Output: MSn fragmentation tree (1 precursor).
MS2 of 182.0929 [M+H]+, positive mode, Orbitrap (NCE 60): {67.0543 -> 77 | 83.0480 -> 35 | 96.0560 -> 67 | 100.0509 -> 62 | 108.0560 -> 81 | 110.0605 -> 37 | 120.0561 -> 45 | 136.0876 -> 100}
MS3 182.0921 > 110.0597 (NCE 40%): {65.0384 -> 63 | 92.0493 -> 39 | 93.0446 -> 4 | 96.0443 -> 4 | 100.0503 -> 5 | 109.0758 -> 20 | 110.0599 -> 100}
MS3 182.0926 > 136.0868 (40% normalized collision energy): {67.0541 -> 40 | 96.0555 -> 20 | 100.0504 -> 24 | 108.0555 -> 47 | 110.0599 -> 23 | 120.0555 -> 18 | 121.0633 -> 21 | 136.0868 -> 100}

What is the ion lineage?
C8H12N3O2+ -(CH2O2)-> C7H10N3+
Question: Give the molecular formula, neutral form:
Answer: C8H11N3O2
Question: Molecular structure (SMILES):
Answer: O=C(O)C1CCc2nncn2CC1
